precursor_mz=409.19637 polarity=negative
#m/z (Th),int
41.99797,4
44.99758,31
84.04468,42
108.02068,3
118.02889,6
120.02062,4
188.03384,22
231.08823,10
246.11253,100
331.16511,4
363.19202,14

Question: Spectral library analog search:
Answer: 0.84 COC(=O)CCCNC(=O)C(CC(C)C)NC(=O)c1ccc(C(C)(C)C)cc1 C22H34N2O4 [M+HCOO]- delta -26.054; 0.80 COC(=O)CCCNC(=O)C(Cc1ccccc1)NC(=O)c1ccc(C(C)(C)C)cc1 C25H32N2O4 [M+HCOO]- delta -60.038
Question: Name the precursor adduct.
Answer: [M+HCOO]-
Question: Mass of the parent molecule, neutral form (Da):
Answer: 364.1998
Question: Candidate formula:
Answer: C19H28N2O5
Question: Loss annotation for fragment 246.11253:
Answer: C6H13NO4
Question: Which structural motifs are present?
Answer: ester; amide; methoxy; benzene ring
Question: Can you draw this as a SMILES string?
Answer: CC(C)CC(NC(=O)c1ccc(OC)cc1)C(=O)NCCCC(=O)OC
Question: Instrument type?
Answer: Orbitrap ID-X
Question: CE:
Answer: stepped or merged NCE 15/20/60
